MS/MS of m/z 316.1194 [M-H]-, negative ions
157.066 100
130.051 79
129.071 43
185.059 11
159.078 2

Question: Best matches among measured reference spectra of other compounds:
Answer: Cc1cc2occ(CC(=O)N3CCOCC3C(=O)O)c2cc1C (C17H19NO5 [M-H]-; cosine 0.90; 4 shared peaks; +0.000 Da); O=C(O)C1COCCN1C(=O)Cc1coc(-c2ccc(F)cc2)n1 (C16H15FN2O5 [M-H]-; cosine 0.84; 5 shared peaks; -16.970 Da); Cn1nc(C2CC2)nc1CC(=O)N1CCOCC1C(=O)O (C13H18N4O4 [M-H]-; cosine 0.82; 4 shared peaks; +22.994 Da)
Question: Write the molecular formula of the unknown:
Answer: C17H19NO5
Question: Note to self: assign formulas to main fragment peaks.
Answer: 185.059 C12H9O2-; 157.066 C11H9O-; 130.051 C5H8NO3-; 129.071 C10H9-
Question: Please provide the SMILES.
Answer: Cc1ccc2c(CC(=O)N3CCOCC3C(=O)O)coc2c1C
Question: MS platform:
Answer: Bruker timsTOF Pro 2
Question: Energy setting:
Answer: 60 eV
Question: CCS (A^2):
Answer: 182.0
